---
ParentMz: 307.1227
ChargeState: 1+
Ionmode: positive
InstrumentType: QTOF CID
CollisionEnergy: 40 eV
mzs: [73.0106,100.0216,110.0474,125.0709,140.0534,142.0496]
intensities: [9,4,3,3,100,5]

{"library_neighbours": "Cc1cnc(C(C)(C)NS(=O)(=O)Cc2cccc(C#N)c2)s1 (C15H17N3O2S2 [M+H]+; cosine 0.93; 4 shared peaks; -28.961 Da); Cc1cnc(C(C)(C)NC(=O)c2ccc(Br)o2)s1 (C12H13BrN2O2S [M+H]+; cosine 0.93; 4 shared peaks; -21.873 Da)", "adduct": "[M+H]+", "candidate_formulas": "C14H18N4O2S (+1.2 ppm), C11H16F2N4O4 (+4.8 ppm), C11H17ClF2N6 (-5.6 ppm), C21H19Cl (-6.9 ppm); 41 CHNOPSFCl formulas within 10 ppm", "formula": "C14H18N4O2S", "precursor_ion": "C14H19N4O2S+", "fragments": "140.0534 C7H10NS+; 110.0474 C5H6N2O+; 100.0216 C4H6NS+", "smiles": "COc1ncccc1NC(=O)NC(C)(C)c1ncc(C)s1"}
